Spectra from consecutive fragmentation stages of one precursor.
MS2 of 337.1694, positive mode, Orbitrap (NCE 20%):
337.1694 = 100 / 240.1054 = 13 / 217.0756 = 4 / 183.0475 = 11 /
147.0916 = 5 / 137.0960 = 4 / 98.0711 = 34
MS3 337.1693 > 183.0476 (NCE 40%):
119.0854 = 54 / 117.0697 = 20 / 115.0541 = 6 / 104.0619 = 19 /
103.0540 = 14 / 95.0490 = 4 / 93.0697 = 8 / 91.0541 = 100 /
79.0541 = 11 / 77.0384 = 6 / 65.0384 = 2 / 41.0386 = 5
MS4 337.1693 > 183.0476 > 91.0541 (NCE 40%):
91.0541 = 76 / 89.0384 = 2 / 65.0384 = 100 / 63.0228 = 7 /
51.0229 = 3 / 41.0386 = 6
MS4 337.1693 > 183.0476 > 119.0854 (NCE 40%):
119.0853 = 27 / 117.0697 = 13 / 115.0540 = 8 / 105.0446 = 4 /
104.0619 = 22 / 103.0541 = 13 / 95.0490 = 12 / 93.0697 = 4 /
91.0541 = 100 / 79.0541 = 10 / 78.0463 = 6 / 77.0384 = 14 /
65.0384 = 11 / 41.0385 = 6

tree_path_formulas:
C16H25N4O2S+ -(C7H14N4)-> C9H11O2S+ -(O2S)-> C9H11+
Adduct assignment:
[M+H]+
Deduce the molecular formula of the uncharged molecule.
C16H24N4O2S
SMILES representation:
Cc1cc(C)c(S(=O)(=O)NCC(C)n2nc(C)nc2C)c(C)c1
